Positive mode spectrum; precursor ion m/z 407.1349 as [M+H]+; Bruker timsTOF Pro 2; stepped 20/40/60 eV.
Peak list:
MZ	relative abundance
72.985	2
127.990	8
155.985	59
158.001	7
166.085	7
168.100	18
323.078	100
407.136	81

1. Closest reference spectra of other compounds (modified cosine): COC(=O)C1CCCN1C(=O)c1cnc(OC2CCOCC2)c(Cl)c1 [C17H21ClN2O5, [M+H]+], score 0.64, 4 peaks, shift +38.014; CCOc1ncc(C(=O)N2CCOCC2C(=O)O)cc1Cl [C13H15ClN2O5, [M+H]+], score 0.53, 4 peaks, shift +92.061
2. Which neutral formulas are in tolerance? C19H26ClF2O3P (0.0 ppm), C18H22ClF3N2O3 (+1.3 ppm), C20H19N6O2P (-7.6 ppm), C16H24F2N4O2S2 (-8.0 ppm); 180 CHNOPSFCl formulas within 10 ppm
3. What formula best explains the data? C18H22ClF3N2O3
4. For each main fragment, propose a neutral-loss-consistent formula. 323.078 C13H15ClF3N2O2+; 168.100 C7H13F3N+; 155.985 C6H3ClNO2+
5. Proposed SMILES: O=C(c1cnc(OC2CCOCC2)c(Cl)c1)N1CCCC(CC(F)(F)F)C1
